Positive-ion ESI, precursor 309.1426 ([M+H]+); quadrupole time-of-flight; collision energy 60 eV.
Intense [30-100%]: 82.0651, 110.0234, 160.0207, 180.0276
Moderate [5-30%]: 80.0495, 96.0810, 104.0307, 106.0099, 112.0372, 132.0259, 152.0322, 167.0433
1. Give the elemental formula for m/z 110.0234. C5H4NO2+
2. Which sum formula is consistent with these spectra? C13H19F3N2O3
3. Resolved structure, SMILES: N1(C2CC(=O)N(CC(F)(F)F)C2=O)CCC(C)C(OC)C1
